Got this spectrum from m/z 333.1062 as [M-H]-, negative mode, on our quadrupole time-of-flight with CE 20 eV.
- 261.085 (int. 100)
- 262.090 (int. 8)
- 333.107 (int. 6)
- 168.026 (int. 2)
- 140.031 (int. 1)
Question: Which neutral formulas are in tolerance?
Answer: C17H16F2N2O3 (+1.7 ppm), C11H17F2N6O2P (+4.8 ppm), C13H25Cl2FO4 (+6.2 ppm), C18H23O2PS (-6.5 ppm), C12H25ClFO5P (+6.8 ppm); 75 CHNOPSFCl formulas within 10 ppm
Question: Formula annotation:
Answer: C17H16F2N2O3
Question: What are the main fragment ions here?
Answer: 261.085 C14H11F2N2O-
Question: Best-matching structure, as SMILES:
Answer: Cc1ccc(C(=O)N(CCC(=O)O)Cc2ccc(F)c(F)c2)cn1
